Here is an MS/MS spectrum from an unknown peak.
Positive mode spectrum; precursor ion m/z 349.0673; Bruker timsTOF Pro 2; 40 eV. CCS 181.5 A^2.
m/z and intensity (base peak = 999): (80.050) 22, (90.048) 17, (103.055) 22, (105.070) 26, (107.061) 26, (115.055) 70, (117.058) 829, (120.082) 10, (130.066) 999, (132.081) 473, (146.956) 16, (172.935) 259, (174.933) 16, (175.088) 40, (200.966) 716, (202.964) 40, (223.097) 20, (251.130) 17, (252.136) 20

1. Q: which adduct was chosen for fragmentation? [M+H]+
2. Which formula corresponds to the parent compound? C15H17BrN4O
3. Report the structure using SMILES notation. CCn1cc(Br)c(C(=O)NC(c2cccnc2)C2CC2)n1
